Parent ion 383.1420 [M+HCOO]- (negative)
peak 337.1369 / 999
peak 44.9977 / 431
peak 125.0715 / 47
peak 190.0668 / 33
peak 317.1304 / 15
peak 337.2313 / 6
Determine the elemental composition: C17H20F2N2O3
Annotated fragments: 337.1369 C17H19F2N2O3-; 190.0668 C11H9FNO-; 125.0715 C6H9N2O-
Top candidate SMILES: NC(=O)C1(O)CCN(C(=O)C2(c3ccc(F)cc3F)CCC2)CC1
MS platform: Orbitrap ID-X
Collision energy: NCE 20
